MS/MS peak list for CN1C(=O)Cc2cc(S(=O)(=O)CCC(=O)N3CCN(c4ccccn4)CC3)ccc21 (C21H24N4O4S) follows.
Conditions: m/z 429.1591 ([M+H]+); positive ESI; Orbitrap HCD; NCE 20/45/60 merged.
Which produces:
dominant: [121.076 [C7H9N2+], 164.118 [C9H14N3+], 194.027 [C9H8NO2S+], 218.129 [C12H16N3O+], 429.159 [C21H25N4O4S+]]
intermediate: [55.018 [C3H3O+], 98.060 [C5H8NO+], 166.032 [C8H8NOS+]]
minor: [147.068, 147.091 [C9H11N2+], 162.055, 162.102 [C9H12N3+], 175.087 [C10H11N2O+], 200.118 [C12H14N3+]]
